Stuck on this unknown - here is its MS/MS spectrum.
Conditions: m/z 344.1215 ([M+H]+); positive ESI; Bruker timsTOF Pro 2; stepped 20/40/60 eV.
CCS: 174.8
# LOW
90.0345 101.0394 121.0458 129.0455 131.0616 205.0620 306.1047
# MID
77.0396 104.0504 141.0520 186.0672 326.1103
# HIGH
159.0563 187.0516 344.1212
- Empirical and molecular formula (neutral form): C18H15F2N3O2
- What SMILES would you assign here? Cn1nc(C(=O)NCCc2cc(F)cc(F)c2)c(=O)c2ccccc21
